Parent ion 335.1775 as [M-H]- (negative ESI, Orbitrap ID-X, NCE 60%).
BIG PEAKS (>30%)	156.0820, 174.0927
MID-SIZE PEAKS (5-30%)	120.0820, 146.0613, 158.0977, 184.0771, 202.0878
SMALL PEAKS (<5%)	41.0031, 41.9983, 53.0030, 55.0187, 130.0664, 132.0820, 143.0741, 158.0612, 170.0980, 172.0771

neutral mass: 336.1838
precursor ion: C21H23N2O2-
fragments: 202.0878 C12H12NO2-; 184.0771 C12H10NO-; 174.0927 C11H12NO-; 158.0977 C11H12N-; 156.0820 C11H10N-; 146.0613 C9H8NO-; 130.0664 C9H8N-; 120.0820 C8H10N-
diagnostic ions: 41.9983 = cyanate
formula: C21H24N2O2
rdbe: 11
groups: amide, lactam, benzene ring
smiles: Cc1ccc(NC(=O)C2CC(=O)N(c3ccc(C)cc3C)C2)c(C)c1
name: N,1-bis(2,4-dimethylphenyl)-5-oxopyrrolidine-3-carboxamide
